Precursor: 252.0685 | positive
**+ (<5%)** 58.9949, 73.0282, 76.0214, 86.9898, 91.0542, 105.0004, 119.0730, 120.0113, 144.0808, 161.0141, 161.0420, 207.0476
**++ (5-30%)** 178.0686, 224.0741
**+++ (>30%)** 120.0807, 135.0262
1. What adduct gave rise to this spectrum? [M+H]+
2. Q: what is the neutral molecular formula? C12H13NO3S
3. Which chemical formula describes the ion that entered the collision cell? C12H14NO3S+
4. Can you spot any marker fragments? 91.0542 = benzyl/tropylium
5. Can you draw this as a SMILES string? O=C(O)C1CSC(Cc2ccccc2)C(=O)N1
6. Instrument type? Orbitrap ID-X
7. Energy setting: NCE 30%
